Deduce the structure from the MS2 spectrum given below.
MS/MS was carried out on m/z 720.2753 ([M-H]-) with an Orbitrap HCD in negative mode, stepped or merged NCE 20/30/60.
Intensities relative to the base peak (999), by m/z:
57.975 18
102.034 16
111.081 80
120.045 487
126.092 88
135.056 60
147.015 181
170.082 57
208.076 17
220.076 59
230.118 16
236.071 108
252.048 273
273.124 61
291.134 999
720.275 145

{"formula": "C41H43N3O7S", "name": "Tubacin", "smiles": "O=C(CCCCCCC(=O)Nc1ccc(C2OC(CSc3nc(-c4ccccc4)c(-c4ccccc4)o3)CC(c3ccc(CO)cc3)O2)cc1)NO"}
